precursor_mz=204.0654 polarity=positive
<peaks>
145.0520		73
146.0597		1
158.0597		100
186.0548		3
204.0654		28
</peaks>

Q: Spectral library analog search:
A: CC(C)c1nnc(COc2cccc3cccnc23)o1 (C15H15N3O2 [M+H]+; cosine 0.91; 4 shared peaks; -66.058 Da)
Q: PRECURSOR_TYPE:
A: [M+H]+
Q: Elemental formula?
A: C11H9NO3
Q: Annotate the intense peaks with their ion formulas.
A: 186.0548 C11H8NO2+; 158.0597 C10H8NO+; 145.0520 C9H7NO+
Q: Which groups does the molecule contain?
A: carboxylic acid, benzene ring, pyridine
Q: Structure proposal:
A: O=C(O)COc1cccc2cccnc12
Q: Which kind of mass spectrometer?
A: Orbitrap ID-X
Q: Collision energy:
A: 30% (normalized)
